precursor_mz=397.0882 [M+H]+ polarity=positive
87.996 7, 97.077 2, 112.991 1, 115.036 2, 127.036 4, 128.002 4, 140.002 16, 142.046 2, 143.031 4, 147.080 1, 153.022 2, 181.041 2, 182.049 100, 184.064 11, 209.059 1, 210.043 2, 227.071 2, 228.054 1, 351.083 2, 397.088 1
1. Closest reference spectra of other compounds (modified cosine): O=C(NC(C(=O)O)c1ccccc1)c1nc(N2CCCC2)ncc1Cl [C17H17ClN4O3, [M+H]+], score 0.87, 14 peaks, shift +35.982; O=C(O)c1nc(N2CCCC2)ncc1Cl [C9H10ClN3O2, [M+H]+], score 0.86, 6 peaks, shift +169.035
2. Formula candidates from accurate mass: C17H15ClF2N4O3 (+2.1 ppm), C23H18F2S2 (-2.2 ppm), C15H14F6N4S (-8.6 ppm); 219 CHNOPSFCl formulas within 10 ppm
3. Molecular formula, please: C17H15ClF2N4O3
4. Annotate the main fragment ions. 143.031 C7H5F2O+, 128.002 C4H3ClN3+, 127.036 C7H5F2+
5. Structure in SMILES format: c1(Cl)cnc(N2CCCC2)nc1C(=O)NC(C(=O)O)c1cc(F)ccc1F
6. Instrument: Bruker timsTOF Pro 2
7. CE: 40 eV
8. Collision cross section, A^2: 192.9
